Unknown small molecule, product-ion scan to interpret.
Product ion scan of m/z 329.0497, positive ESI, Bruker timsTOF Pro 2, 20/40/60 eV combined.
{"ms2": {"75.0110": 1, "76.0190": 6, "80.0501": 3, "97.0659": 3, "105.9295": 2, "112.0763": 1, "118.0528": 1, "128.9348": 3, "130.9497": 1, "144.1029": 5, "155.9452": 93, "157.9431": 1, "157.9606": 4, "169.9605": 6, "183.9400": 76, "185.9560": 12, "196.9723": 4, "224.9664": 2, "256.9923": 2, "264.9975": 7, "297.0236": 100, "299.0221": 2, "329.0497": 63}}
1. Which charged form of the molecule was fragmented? [M+H]+
2. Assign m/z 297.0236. C12H14BrN2O2+
3. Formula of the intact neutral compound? C13H17BrN2O3
4. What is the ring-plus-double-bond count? 6
5. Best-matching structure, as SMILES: COCC1CC(OC)CN1C(=O)c1cncc(Br)c1
